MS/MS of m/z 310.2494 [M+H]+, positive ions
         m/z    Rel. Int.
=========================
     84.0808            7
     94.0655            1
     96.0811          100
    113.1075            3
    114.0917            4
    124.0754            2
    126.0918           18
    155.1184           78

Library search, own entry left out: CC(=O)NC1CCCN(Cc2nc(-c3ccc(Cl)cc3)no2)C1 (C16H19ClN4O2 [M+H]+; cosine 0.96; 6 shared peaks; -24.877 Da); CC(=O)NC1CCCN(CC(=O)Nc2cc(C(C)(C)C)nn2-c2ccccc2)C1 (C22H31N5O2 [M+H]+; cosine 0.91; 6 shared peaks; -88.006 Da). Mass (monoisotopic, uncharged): 309.2416. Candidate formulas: C17H31N3O2 (+1.6 ppm), C14H32FN3O3 (-2.1 ppm), C12H32ClN7 (+4.4 ppm), C10H28FN9O (+6.6 ppm), C15H30F3N3 (+9.5 ppm); 6 CHNOPSFCl formulas within 10 ppm. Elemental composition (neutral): C17H31N3O2. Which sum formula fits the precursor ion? C17H32N3O2+. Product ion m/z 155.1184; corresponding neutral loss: C9H17NO. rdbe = 4. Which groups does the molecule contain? amide; tertiary amine; piperidine. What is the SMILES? C1(C)CCC(N(C)C(=O)CN2CCCC(NC(C)=O)C2)CC1. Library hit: 2-(3-acetamidopiperidin-1-yl)-N-methyl-N-(4-methylcyclohexyl)acetamide. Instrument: Bruker timsTOF Pro 2. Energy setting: 40 eV. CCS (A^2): 183.5.
